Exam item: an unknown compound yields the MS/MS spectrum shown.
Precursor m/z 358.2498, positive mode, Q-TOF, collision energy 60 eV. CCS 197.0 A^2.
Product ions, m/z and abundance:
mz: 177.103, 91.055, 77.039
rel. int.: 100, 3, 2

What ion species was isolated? [M+H]+
Loss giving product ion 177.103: C11H19NO
Q: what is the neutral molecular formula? C21H31N3O2
Which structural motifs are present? amide; pyrazole
Output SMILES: C1CCC12CN(C(=O)c1cc(C3CCCCC3)n[nH]1)C2C1CCOCC1
